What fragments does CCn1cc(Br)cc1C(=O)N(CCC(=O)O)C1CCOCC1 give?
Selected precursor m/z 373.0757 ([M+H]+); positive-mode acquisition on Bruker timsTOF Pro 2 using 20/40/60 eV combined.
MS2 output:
- below 5%: 93.0576 [C6H7N+],114.0919 [C6H12NO+],171.9756 [C6H7BrN+],373.0764 [C15H22BrN2O4+]
- 5-30%: 143.9446 [C4H3BrN+],171.9397 [C5H3BrNO+]
- above 30% of base peak: 199.9716 [C7H7BrNO+]
